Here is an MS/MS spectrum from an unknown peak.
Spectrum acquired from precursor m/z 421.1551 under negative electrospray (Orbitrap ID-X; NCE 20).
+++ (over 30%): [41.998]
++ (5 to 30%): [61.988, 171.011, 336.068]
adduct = [M-H]-
neutral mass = 422.1624
precursor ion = C19H25N4O5S-
fragments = 171.011 C7H7O3S-; 41.998 CNO-
diagnostic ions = 41.998 = cyanate
formula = C19H26N4O5S
rdbe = 9
groups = amide; sulfone; methoxy; tertiary amine; benzene ring; pyrrolidine
smiles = CCN1CCCC1CNC(=O)c1nc(CCS(=O)(=O)c2ccc(OC)cc2)no1
name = N-[(1-ETHYLPYRROLIDIN-2-YL)METHYL]-3-[2-(4-METHOXYBENZENESULFONYL)ETHYL]-1,2,4-OXADIAZOLE-5-CARBOXAMIDE
